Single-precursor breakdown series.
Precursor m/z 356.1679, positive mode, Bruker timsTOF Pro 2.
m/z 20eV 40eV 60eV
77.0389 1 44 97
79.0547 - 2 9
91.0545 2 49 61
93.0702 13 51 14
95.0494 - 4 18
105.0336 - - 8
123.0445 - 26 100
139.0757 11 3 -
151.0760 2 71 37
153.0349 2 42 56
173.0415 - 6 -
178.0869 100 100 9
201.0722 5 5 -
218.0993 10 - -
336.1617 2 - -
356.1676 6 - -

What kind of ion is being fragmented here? [M+H]+. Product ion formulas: 153.0349 C8H6FO2+; 139.0757 C8H11O2+; 123.0445 C7H7O2+; 95.0494 C6H7O+; 93.0702 C7H9+; 91.0545 C7H7+; 77.0389 C6H5+. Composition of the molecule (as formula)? C18H23F2NO4. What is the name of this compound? N-{[2-(difluoromethoxy)-3-ethoxyphenyl]methyl}-6-oxaspiro[2.5]octane-1-carboxamide. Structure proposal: CCOc1cccc(CNC(=O)C2CC23CCOCC3)c1OC(F)F.
